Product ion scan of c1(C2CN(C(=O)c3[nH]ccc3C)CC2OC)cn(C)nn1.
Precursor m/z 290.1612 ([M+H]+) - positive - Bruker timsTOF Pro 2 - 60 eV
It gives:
            ProductMz    Relative intensity
               79.042                    28
               80.050                    77
               81.057                    21
               82.065                    34
               94.066                    59
              107.061                    90
              108.045                    28
              108.069                   100
Collision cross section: 243.7
